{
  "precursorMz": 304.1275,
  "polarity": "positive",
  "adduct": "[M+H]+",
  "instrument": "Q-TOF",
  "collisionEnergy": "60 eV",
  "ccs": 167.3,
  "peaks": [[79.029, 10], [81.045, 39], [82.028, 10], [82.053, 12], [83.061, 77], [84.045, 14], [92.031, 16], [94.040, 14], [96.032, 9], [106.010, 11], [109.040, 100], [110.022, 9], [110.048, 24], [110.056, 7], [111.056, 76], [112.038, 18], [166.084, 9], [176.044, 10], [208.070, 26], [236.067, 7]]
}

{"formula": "C13H16F3N3O2", "smiles": "COc1cncc(C(=O)N(CC(F)(F)F)C2CCCC2)n1"}
